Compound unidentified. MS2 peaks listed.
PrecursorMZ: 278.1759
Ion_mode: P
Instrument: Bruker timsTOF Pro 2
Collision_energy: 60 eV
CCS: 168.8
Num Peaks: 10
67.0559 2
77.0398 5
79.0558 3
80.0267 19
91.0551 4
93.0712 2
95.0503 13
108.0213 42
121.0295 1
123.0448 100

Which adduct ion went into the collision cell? [M+H]+. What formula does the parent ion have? C16H24NO3+. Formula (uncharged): C16H23NO3. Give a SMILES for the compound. CCc1occc1C(=O)N1CCC(C2CCOCC2)C1. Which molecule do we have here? 1-(2-ethylfuran-3-carbonyl)-3-(oxan-4-yl)pyrrolidine.
